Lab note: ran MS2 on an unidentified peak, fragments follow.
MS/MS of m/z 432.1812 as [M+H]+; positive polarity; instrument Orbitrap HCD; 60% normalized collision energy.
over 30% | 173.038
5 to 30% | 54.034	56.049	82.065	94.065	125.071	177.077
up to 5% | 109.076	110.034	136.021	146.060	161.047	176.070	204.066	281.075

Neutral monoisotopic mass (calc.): 431.1740. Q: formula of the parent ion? C19H26N7O3S+. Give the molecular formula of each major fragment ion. 177.077 C8H9N4O+, 173.038 C6H9N2O2S+, 94.065 C6H8N+, 56.049 C3H6N+, 54.034 C3H4N+. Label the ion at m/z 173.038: C6H9N2O2S+. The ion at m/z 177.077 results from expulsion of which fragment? C11H17N3O2S. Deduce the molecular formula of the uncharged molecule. C19H25N7O3S. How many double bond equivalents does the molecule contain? 11. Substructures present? sulfonamide; pyrrolidine; pyrazole. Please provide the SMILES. Cc1c(S(=O)(=O)N2CCC(COc3ccc4nnc(C5CC5)n4n3)C2)c(C)nn1C.
